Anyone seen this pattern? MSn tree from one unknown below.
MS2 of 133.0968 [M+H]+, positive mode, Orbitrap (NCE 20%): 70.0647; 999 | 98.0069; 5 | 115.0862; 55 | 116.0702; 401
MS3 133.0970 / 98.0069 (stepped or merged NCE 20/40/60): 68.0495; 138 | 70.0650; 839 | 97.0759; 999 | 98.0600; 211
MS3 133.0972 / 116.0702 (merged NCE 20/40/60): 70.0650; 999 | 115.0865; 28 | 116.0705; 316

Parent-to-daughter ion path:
C5H13N2O2+, minus H3N gives C5H10NO2+
Q: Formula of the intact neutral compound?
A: C5H12N2O2
Q: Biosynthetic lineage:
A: Amino acids and Peptides / Small peptides / Aminoacids
Q: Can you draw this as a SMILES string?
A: NCCCC(N)C(=O)O
Q: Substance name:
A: L-ornithine
